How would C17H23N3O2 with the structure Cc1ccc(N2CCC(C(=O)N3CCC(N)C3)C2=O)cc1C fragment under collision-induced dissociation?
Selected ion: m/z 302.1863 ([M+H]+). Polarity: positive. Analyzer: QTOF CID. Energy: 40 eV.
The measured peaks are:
s (> 30 %): 216.103 [C13H14NO2+] / 188.108 [C12H14NO+]
m (5–30 %): 146.061 [C9H8NO+] / 87.092 [C4H11N2+] / 160.113 [C11H14N+] / 256.146 [C15H18N3O+] / 70.066 [C4H8N+] / 105.071 [C8H9+] / 215.119 [C13H15N2O+] / 132.082 [C9H10N+] / 134.097 [C9H12N+] / 145.089 [C10H11N+]
